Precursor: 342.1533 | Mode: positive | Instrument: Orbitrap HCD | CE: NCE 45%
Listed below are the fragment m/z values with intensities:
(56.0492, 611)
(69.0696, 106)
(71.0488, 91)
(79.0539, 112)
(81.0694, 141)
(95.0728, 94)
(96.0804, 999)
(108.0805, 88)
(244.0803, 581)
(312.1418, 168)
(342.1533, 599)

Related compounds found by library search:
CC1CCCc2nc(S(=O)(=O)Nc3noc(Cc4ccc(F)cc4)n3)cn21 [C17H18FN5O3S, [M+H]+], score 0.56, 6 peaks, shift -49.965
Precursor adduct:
[M+H]+
Possible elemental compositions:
C15H18F3N5O (-0.9 ppm), C18H17F2N5 (+2.4 ppm), C20H23NO2S (+3.1 ppm), C12H19N7O5 (+3.7 ppm), C12H19F4N5O2 (-4.3 ppm); 21 CHNOPSFCl formulas within 5 ppm
What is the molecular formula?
C15H18F3N5O
Top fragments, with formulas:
312.1418 C14H17F3N5+; 244.0803 C9H9F3N5+; 96.0804 C6H10N+; 81.0694 C6H9+; 56.0492 C3H6N+
Tentative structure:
Cc1c(N2CCC3(CCO3)CC2)nn2c(C(F)(F)F)nnc2c1C
